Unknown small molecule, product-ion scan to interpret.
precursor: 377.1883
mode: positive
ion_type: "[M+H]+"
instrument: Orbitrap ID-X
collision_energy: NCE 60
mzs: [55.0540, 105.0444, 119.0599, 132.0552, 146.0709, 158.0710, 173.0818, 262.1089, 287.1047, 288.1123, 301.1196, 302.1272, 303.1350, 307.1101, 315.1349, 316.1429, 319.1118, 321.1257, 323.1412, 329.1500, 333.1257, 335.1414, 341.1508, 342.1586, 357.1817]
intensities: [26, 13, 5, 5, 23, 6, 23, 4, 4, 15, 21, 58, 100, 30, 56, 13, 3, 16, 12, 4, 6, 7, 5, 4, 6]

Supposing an [M+H]+ ion, M works out to 377.1883 - 1.0073 = 376.1810 Da.
5 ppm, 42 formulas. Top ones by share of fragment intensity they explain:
C21H21FN6 -0.4 ppm, 97%
C15H28F4N2O2S +0.7 ppm, 85%
C13H25FN8O2S +1.3 ppm, 84%
The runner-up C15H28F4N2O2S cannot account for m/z 146.0709, which C21H21FN6 explains as C8H8N3+.
C21H21FN6 (-0.4 ppm, RDBE 14) gives the best fit to the product ions.
Here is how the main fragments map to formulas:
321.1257 C17H14FN6+, loss of C4H8
315.1349 C18H15N6+, loss of C3H7F
307.1101 C16H12FN6+, loss of C5H10
303.1350 C17H15N6+, loss of C4H7F
302.1272 C17H14N6+, loss of C4H8F
301.1196 C17H13N6+, loss of C4H9F
173.0818 C9H9N4+, loss of C12H13FN2
146.0709 C8H8N3+, loss of C13H14FN3
55.0540 C4H7+, loss of C17H15FN6
Confirmed: Cc1c(F)c(Nc2ccc(-c3cn(C)cn3)cn2)cc2c1ncn2CC1CC1 (C21H21FN6).
